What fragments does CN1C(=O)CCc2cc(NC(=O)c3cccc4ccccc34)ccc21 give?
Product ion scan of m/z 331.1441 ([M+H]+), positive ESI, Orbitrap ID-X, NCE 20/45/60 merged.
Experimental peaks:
Product m/z	I(rel)	Ion
331.144	1.00	C21H19N2O2+
175.086	0.15	C10H11N2O+
155.061	0.18	C10H7N2+
155.049	0.91	C11H7O+
147.091	0.03	C9H11N2+
145.064	0.20	C10H9O+
132.068	0.02	C8H8N2+
129.070	0.05	C10H9+
82.028	0.05	C4H4NO+
72.044	0.03	C3H6NO+
